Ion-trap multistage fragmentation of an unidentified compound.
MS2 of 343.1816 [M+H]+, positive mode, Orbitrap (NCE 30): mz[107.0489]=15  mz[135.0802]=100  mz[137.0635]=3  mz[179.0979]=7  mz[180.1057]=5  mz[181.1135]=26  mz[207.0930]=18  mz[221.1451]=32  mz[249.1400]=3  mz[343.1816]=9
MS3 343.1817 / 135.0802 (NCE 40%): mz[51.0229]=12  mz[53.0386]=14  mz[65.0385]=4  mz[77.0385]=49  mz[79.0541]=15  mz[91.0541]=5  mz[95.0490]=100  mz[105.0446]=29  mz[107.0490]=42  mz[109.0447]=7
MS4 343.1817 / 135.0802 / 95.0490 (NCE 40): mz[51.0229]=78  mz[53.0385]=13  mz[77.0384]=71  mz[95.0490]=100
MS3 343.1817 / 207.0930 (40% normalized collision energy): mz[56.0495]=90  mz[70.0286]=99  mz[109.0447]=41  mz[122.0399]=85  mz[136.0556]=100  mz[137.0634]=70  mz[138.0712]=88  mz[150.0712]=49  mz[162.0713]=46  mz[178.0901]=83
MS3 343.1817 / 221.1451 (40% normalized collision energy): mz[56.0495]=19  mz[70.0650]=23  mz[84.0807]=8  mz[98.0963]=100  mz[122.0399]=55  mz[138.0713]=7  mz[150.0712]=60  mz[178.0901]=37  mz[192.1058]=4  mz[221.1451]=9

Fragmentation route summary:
C20H24FN2O2+, minus C11H13FN2O gives C9H11O+, minus C3H4 gives C6H7O+
C20H24FN2O2+, minus C9H12O gives C11H12FN2O+
C20H24FN2O2+, minus C7H6O2 gives C13H18FN2+
formula	C20H23FN2O2
smiles	CCC(Oc1ccccc1)C(=O)N1CCN(c2ccc(F)cc2)CC1
